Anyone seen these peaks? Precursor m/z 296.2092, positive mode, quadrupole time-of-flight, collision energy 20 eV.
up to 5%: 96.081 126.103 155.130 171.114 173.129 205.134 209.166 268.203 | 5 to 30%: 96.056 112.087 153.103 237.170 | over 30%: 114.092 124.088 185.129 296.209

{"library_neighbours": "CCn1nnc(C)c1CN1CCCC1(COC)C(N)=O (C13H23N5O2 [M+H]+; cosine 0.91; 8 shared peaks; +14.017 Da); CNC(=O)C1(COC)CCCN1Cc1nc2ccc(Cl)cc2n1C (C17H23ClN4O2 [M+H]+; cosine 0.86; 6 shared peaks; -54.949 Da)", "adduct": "[M+H]+", "formula": "C14H25N5O2", "groups": "amide, methoxy, tertiary amine, pyrrolidine", "smiles": "n1nn(CC)c(CN2CCCC2(COC)C(=O)NC)c1C"}
